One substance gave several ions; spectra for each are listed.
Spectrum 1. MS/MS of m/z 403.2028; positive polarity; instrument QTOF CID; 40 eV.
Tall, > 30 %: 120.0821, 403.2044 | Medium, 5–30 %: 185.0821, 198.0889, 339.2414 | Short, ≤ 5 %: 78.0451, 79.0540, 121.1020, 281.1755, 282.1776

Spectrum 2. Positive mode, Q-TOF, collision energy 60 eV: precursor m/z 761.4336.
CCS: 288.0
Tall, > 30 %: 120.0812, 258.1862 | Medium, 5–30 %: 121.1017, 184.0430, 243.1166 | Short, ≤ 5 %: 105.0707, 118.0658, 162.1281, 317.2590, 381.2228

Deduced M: 380.2136 from 403.2028 as [M+Na]+, 380.2132 from 761.4336 as [2M+H]+.
Formula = C20H32N2O3S
Fragments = from the [M+Na]+ precursor, 198.0889 C11H13NNaO+; 185.0821 C10H12NNaO+; 121.1020 C9H13+; 120.0821 C8H10N+; 79.0540 C6H7+
Smiles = CC(C)NS(=O)(=O)Cc1ccccc1CNC(=O)CCC1CCCCC1
Name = 3-cyclohexyl-N-[(2-{[(propan-2-yl)sulfamoyl]methyl}phenyl)methyl]propanamide
